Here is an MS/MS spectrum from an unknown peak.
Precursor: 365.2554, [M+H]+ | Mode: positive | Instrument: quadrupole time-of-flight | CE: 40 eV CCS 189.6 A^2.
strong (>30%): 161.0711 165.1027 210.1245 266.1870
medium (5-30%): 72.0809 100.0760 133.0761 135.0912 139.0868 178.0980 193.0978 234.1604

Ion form [M+H]+; neutral M computed as 365.2554 - 1.0073 = 364.2481.
Got 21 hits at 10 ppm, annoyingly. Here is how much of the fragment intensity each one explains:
C12H32N10OS 0.0 ppm, 64%
C19H32N4O3 +1.9 ppm, 100%
C17H37N2O4P -2.7 ppm, 61%
C14H33ClN8O +4.2 ppm, 60%
C15H28N10O +9.2 ppm, 76%
In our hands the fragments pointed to C19H32N4O3: +1.9 ppm, RDBE 6.
Fragment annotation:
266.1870 C14H24N3O2+, loss of C5H9NO
234.1604 C13H20N3O+, loss of C6H13NO2
210.1245 C10H16N3O2+, loss of C9H17NO
193.0978 C10H13N2O2+, loss of C9H20N2O
165.1027 C9H13N2O+, loss of C10H20N2O2
161.0711 C9H9N2O+, loss of C10H24N2O2
139.0868 C7H11N2O+, loss of C12H22N2O2
133.0761 C8H9N2+, loss of C11H24N2O3
100.0760 C5H10NO+, loss of C14H23N3O2
Everything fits (4S,5R)-1-tert-butyl-5-[1-(2-methoxyethyl)-1H-pyrazol-4-yl]-4-{[(oxolan-3-yl)amino]methyl}pyrrolidin-2-one, C19H32N4O3, SMILES CC(C)(C)N1C(=O)CC(CNC2CCOC2)C1c1cnn(CCOC)c1.
